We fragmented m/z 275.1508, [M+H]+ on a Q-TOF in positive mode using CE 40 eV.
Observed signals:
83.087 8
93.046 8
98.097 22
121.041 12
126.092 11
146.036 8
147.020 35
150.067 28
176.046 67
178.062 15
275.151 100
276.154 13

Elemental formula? C14H18N4O2. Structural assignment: c1nc2ccc(OC)nn2c1C(=O)N1CCCCCC1.
